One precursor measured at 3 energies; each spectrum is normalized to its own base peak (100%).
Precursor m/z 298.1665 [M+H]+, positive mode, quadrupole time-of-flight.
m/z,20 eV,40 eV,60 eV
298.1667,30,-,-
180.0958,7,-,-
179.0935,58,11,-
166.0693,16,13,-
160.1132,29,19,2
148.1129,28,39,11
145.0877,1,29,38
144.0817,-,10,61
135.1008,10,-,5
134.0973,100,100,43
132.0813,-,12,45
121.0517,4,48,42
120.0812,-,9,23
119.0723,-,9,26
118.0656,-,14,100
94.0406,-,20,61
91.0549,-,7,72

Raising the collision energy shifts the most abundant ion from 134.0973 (C9H12N+) to 118.0656 (C8H8N+).
{"fragments": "179.0935 C8H11N4O+, 160.1132 C11H14N+, 148.1129 C10H14N+, 145.0877 C10H11N+, 144.0817 C10H10N+, 134.0973 C9H12N+, 132.0813 C9H10N+, 121.0517 C5H5N4+", "formula": "C16H19N5O", "smiles": "CC1CN(C)c2ccccc2CN1C(=O)c1nccnc1N"}
